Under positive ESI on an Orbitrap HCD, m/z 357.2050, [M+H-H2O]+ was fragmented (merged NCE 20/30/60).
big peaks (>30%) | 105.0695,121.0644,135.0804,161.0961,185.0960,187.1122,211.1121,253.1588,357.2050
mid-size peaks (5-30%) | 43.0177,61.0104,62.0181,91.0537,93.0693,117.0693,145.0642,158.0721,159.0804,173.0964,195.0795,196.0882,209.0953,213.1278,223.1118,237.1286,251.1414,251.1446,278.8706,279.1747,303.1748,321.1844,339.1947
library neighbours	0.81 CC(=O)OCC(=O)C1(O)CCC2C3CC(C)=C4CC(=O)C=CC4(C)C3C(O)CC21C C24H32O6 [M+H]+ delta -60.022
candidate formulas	C22H30O5 (-2.8 ppm), C13H32FN4O5P (-3.1 ppm), C18H26N6O3 (+4.4 ppm), C14H31FN2O8 (+4.9 ppm); 27 CHNOPSFCl formulas within 5 ppm
formula	C22H30O5
class	Hydroxysteroids
smiles	CC1CC2C(C(O)CC3(C)C2CCC3(O)C(=O)CO)C2(C)C=CC(=O)C=C12
name	methylprednisolone
